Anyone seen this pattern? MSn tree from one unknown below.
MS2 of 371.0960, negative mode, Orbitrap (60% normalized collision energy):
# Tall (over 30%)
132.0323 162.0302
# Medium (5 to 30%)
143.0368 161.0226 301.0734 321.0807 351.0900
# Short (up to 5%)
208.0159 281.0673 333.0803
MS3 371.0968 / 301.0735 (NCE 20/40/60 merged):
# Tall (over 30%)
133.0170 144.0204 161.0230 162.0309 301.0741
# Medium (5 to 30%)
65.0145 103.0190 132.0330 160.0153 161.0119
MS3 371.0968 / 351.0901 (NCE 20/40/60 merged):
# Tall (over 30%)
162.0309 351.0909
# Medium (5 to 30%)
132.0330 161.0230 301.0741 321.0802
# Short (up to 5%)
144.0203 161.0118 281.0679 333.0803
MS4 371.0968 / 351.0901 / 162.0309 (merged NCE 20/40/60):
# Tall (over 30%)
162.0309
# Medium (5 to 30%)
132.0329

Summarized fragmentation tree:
C15H14F3N4O4-, minus CH4F2O gives C14H10FN4O3-
C15H14F3N4O4-, minus FH gives C15H13F2N4O4-, minus C8H9F2NO2 gives C7H4N3O2-
adduct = [M-H]-
formula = C15H15F3N4O4
smiles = O=C(c1n[nH]c2ccc([N+](=O)[O-])cc12)N1CCC(C(F)(F)F)C(CO)C1
